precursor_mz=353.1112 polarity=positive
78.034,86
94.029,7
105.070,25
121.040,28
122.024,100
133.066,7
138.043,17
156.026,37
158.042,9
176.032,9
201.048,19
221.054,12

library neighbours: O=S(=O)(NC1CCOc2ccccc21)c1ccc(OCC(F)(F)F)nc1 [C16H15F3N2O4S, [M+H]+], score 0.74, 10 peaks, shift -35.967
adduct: [M+H]+
candidate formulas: C17H15F3N2O3 (+1.3 ppm), C10H18FN6O5P (-6.0 ppm), C14H24O6S2 (+7.1 ppm); 105 CHNOPSFCl formulas within 10 ppm
formula: C17H15F3N2O3
fragments: 221.054 C8H8F3N2O2+; 176.032 C7H5F3NO+; 158.042 C7H6F2NO+; 122.024 C6H4NO2+; 121.040 C6H5N2O+; 105.070 C8H9+; 94.029 C5H4NO+; 78.034 C5H4N+
smiles: FC(F)(F)COc1ccc(C(=O)NC2CCOc3ccccc32)cn1
name: N-(3,4-dihydro-2H-1-benzopyran-4-yl)-6-(2,2,2-trifluoroethoxy)pyridine-3-carboxamide
instrument: Bruker timsTOF Pro 2
collision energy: 60 eV
ccs: 186.9
